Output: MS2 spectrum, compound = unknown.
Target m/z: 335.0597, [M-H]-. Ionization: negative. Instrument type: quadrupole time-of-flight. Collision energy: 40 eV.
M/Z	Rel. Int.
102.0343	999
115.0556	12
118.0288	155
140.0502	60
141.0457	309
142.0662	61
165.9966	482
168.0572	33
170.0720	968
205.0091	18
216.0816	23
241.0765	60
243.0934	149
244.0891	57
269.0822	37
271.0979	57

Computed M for [M-H]-: 335.0597 + 1.0073 = 336.0670
Of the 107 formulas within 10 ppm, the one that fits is C17H12N4O2S (-3.3 ppm, RDBE 14).
Fragments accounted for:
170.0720 C10H8N3-, loss of C7H3NO2S
168.0572 C10H6N3-, loss of C7H5NO2S
165.9966 C7H4NO2S-, loss of C10H7N3
102.0343 C7H4N-, loss of C10H7N3O2S
Fragment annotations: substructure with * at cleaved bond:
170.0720 *Nc1ccc(-c2ccccc2)nn1
168.0572 *Nc1ccc(-c2ccccc2)nn1
165.9966 *S(=O)(=O)c1cccc(C#N)c1
102.0343 *c1cccc(C#N)c1
Matched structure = 3-cyano-N-(6-phenylpyridazin-3-yl)benzene-1-sulfonamide, C17H12N4O2S, N#Cc1cccc(S(=O)(=O)Nc2ccc(-c3ccccc3)nn2)c1
